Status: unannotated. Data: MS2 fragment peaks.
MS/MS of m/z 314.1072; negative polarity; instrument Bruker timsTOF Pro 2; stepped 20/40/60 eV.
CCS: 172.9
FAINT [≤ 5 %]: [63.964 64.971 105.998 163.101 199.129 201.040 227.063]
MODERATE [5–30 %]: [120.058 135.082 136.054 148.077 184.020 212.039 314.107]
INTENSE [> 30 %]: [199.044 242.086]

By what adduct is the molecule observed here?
[M-H]-
What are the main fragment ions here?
242.086 C11H16NO3S-, 212.039 C9H10NO3S-, 199.044 C9H11O3S-, 135.082 C9H11O-, 120.058 C8H8O-
Interpret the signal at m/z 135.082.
C9H11O-
The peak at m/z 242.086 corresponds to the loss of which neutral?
C3H4O2
From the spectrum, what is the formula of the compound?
C14H21NO5S
IHD?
5
Detected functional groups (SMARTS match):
carboxylic acid; methoxy; sulfonamide; benzene ring
Give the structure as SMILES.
CCN(C(C)C(=O)O)S(=O)(=O)c1cc(C)c(OC)c(C)c1
